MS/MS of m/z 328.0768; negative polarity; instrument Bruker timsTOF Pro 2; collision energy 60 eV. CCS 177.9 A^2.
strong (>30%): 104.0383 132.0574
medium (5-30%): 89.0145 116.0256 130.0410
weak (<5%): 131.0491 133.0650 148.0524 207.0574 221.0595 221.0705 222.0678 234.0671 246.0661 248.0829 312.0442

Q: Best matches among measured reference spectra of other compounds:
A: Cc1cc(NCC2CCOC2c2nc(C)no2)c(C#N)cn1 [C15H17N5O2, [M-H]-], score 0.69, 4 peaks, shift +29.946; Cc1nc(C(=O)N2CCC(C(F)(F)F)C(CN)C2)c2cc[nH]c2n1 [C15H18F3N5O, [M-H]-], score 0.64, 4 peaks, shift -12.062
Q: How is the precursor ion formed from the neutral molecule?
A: [M-H]-
Q: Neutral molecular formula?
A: C16H15N3O3S
Q: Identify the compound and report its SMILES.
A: Cc1cc(C#N)cc(NS(=O)(=O)c2ccc3c(c2)CC(C)O3)n1
